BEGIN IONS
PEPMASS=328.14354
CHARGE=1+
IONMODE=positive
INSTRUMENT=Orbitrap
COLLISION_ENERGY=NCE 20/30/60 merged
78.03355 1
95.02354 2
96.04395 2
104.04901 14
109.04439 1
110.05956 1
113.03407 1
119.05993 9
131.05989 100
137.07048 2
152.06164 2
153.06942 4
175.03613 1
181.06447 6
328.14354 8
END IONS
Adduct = [M+H]+
Precursor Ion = C21H18N3O+
Formula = C21H17N3O
Rdbe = 15
Groups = amide; benzene ring; pyridine; pyrazole
Smiles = O=C(NCc1cnn2ccccc12)c1ccc(-c2ccccc2)cc1
